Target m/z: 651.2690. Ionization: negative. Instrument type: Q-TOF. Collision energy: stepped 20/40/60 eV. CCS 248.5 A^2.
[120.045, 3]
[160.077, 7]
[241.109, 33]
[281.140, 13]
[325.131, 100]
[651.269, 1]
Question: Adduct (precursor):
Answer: [2M-H]-
Question: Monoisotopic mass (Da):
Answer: 326.1379
Question: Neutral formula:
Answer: C17H18N4O3
Question: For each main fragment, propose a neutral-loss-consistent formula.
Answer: 325.131 C17H17N4O3-; 281.140 C16H17N4O-; 241.109 C13H13N4O-; 120.045 C7H6NO-
Question: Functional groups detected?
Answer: carboxylic acid, amide, benzene ring
Question: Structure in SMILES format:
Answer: O=C(O)c1cccc(C(=O)NCc2nnc(C3CC3)n2C2CC2)c1
Question: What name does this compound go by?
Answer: 3-{[(4,5-dicyclopropyl-4H-1,2,4-triazol-3-yl)methyl]carbamoyl}benzoic acid
